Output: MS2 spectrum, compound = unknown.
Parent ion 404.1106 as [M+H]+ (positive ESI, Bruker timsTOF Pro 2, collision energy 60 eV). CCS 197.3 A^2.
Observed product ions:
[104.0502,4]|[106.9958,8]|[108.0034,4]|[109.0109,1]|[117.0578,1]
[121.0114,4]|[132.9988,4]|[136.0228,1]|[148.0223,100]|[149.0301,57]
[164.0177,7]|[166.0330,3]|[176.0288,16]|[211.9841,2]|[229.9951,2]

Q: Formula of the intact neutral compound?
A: C19H21N3O3S2
Q: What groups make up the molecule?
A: amide, sulfonamide, benzene ring, thiazole
Q: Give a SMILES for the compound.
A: CCc1ccccc1NC(=O)CN(C)S(=O)(=O)c1ccc2nc(C)sc2c1
